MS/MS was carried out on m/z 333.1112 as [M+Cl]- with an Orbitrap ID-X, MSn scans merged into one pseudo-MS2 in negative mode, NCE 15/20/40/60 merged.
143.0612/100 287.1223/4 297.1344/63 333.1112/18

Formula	C16H18N4O2
Fragments	297.1344 C16H17N4O2-; 143.0612 C9H7N2-
Class	Amino acids, peptides, and analogues
Smiles	O=C(NCC(=O)N1CCCC1)Nc1ccc2cnccc2c1
